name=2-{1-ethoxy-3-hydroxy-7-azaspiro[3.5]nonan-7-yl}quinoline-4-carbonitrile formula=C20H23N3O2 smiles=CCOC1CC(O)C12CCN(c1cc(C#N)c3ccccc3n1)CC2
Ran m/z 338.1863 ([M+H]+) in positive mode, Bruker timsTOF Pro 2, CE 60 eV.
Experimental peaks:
strong (30-100%): 153.045	182.072 | medium (5-30%): 77.039	126.034	155.061	170.072	196.088
Ion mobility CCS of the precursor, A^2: 185.9
